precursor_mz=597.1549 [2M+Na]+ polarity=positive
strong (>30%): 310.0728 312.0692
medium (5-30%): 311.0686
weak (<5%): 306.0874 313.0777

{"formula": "C15H14ClN3O", "instrument": "Bruker timsTOF Pro 2", "collision_energy": "20/40/60 eV combined", "ccs": "237.9"}
